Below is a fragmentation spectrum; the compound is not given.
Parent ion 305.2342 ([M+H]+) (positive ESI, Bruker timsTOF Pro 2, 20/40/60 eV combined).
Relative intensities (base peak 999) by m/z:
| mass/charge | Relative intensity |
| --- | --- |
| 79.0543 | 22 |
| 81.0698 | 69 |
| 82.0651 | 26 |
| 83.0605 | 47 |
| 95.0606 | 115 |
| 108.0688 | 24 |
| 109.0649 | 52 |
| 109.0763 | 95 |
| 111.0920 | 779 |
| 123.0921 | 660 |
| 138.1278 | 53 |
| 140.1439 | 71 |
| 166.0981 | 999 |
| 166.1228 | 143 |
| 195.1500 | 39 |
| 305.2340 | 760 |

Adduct [M+H]+ -> M = 305.2342 - 1.0073 = 304.2269 Da
8 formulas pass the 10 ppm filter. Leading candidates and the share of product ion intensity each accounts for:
C14H29FN4O2 -1.7 ppm, 33%
C17H28N4O +2.0 ppm, 100%
C15H33N2O2P -3.4 ppm, 33%
C10H25FN10 +7.1 ppm, 61%
Record: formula C17H28N4O; mass accuracy +2.0 ppm; RDBE 6; chosen by fragment support.
Breaking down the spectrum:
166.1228 C10H16NO+, loss of C7H13N3
166.0981 C8H12N3O+, loss of C9H17N
140.1439 C9H18N+, loss of C8H11N3O
138.1278 C9H16N+, loss of C8H13N3O
123.0921 C7H11N2+, loss of C10H18N2O
111.0920 C6H11N2+, loss of C11H18N2O
109.0763 C6H9N2+, loss of C11H20N2O
95.0606 C5H7N2+, loss of C12H22N2O
81.0698 C6H9+, loss of C11H20N4O
Structure: C1CCC2C(C1)C(C)CN2C(=O)NCc1cn(C)nc1CC (C17H28N4O).
Without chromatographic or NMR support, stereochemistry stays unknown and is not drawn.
